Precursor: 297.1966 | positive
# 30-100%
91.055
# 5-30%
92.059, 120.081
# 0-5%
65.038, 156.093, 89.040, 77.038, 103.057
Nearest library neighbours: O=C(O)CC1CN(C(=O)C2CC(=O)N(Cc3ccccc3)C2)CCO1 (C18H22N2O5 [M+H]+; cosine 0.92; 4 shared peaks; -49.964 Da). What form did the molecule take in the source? [M+H]+. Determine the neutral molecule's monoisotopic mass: 296.1889. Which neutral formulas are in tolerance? C19H24N2O (+1.6 ppm), C16H25FN2O2 (-2.3 ppm), C17H29O2P (-4.0 ppm), C12H21FN8 (+6.8 ppm), C14H30FO3P (-7.9 ppm); 16 CHNOPSFCl formulas within 10 ppm. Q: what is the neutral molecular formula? C19H24N2O. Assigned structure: N(C)C(=O)c1ccc(CNC(c2ccccc2)C(C)C)cc1. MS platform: Bruker timsTOF Pro 2. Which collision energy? 60 eV. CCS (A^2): 179.9.
